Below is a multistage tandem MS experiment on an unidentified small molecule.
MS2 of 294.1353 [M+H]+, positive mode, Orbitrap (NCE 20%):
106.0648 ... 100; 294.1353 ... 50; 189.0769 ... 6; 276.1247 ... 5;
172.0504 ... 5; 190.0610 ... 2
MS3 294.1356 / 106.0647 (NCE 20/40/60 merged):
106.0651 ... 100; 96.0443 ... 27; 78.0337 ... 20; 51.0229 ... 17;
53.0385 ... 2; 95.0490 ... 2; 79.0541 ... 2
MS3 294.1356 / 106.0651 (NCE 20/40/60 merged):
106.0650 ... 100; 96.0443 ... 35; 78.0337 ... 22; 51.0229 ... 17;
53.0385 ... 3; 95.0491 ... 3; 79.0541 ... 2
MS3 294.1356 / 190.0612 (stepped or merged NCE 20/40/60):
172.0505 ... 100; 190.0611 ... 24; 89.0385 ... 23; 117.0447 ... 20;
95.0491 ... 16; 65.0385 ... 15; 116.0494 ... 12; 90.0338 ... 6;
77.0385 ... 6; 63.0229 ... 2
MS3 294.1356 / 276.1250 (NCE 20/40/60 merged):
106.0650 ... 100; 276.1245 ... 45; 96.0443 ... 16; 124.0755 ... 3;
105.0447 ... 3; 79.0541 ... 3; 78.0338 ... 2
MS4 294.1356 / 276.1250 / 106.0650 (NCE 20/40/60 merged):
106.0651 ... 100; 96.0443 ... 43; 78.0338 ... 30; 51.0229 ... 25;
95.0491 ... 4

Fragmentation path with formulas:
C16H16N5O+, minus C9H8N4O gives C7H8N+
C16H16N5O+, minus C9H8N4O gives C7H8N+
C16H16N5O+, minus H2O gives C16H14N5+, minus C9H6N4 gives C7H8N+
Q: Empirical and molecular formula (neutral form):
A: C16H15N5O
Q: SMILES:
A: CC(NC(=O)c1cnn(-c2ccccc2)n1)c1ccccn1
